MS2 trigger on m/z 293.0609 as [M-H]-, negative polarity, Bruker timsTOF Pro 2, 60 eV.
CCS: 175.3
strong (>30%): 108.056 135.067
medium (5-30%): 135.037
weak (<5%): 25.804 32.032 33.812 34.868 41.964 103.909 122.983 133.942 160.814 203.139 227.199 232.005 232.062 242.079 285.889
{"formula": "C13H12ClFN4O", "precursor_ion": "C13H11ClFN4O-", "groups": "amide, benzene ring, pyrrolidine, aryl fluoride, aryl chloride", "smiles": "O=C(c1cc(Cl)ccc1F)N1CCC(c2nnc[nH]2)C1"}
